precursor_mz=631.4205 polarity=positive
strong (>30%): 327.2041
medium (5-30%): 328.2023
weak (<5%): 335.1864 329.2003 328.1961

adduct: [2M+Na]+
neutral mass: 304.2151
formula: C18H28N2O2
precursor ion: C36H56N4NaO4+
fragments: 327.2041 C18H28N2NaO2+
instrument: Bruker timsTOF Pro 2
collision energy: 20 eV
ccs: 245.8
